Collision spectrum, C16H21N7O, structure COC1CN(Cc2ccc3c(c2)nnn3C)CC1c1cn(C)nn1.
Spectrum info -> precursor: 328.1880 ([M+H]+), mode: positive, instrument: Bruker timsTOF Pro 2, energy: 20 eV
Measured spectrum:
ProductMz	Relative	assignment
328.1887	100	C16H22N7O+
146.0719	71	C8H8N3+
118.0658	42
181.1091	12	C8H13N4O+
148.0877	4	C8H10N3+
126.0922	3
Ion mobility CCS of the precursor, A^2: 182.3
